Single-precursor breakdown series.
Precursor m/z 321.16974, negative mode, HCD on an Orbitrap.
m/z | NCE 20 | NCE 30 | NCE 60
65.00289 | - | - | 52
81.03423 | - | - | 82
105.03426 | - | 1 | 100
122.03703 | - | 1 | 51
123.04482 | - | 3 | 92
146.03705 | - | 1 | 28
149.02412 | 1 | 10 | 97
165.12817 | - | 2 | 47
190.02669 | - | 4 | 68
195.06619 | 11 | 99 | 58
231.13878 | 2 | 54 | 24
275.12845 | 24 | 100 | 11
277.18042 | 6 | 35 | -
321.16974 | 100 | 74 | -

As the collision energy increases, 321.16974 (C18H25O5-) gives way to 105.03426 (C7H5O-) as the dominant ion.
Q: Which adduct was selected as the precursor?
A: [M-H]-
Q: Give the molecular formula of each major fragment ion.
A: 277.18042 C17H25O3-, 275.12845 C16H19O4-, 231.13878 C15H19O2-, 195.06619 C10H11O4-, 190.02669 C10H6O4-, 165.12817 C11H17O-, 149.02412 C8H5O3-, 146.03705 C9H6O2-
Q: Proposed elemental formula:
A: C18H26O5
Q: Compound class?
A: Organooxygen compounds / Carbonyl compounds
Q: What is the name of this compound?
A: Cytosporone b
Q: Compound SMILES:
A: CCCCCCCC(=O)c1c(O)cc(O)cc1CC(=O)OCC
